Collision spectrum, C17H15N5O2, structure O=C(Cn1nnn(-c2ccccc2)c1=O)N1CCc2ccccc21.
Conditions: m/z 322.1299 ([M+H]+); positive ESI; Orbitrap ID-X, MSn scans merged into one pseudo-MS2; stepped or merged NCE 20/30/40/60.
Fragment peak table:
strong (>30%): 120.081 [C8H10N+] 132.081 [C9H10N+] 146.060 [C9H8NO+] 147.055 203.081
medium (5-30%): 91.054 [C7H7+] 118.065 [C8H8N+] 119.073 [C8H9N+]
